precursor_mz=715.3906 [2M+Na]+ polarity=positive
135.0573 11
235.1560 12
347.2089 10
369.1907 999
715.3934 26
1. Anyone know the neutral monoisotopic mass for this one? 346.2005
2. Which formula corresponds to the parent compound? C18H26N4O3
3. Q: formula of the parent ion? C36H52N8NaO6+
4. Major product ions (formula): 369.1907 C18H26N4NaO3+
5. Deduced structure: COC1CC(C(N)=O)N(C(=O)c2ccc(N3CCC(C)CC3)nc2)C1
6. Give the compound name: (2S,4S)-4-methoxy-1-[6-(4-methylpiperidin-1-yl)pyridine-3-carbonyl]pyrrolidine-2-carboxamide
7. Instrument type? Bruker timsTOF Pro 2
8. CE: stepped 20/40/60 eV
9. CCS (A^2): 277.8
